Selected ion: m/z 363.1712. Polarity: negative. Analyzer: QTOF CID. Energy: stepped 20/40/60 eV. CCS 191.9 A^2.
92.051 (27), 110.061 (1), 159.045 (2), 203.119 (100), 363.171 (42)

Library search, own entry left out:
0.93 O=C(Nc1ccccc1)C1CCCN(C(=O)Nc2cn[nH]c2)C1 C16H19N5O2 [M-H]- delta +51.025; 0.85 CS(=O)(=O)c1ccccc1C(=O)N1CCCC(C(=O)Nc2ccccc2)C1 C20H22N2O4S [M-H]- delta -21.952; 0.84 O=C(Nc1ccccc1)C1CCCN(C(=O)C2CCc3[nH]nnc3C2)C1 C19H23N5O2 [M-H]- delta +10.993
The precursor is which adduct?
[M-H]-
Determine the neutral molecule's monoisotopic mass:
364.1787
Which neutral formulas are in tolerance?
C22H24N2O3 (-0.6 ppm), C16H29ClF4O2 (-2.0 ppm), C20H23F3N2O (+6.1 ppm), C14H28F4N2O2S (-6.3 ppm), C17H30FO5P (-8.3 ppm); 61 CHNOPSFCl formulas within 10 ppm
Q: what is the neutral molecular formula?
C22H24N2O3
What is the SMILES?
O=C(Nc1ccccc1)C1CCN(C(=O)Cc2ccc3c(c2)CCO3)CC1
